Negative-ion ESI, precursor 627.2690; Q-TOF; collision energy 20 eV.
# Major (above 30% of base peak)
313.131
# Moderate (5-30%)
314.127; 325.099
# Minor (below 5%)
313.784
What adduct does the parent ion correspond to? [2M-H]-. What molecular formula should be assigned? C16H18N4O3. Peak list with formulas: 313.131 C16H17N4O3-.
